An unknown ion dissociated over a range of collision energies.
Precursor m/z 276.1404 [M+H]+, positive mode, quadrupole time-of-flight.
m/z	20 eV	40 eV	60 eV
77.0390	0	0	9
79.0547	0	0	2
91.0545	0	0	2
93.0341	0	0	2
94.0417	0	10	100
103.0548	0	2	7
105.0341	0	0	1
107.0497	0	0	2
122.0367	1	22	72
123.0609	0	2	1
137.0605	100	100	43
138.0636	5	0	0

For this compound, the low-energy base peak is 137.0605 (C8H9O2+) and the high-energy base peak is 94.0417 (C6H6O+).
1. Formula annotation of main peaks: 137.0605 C8H9O2+, 122.0367 C7H6O2+, 94.0417 C6H6O+
2. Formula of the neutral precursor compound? C16H18FNO2
3. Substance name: 5-({[1-(2-fluorophenyl)ethyl]amino}methyl)-2-methoxyphenol
4. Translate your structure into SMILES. COc1ccc(CNC(C)c2ccccc2F)cc1O
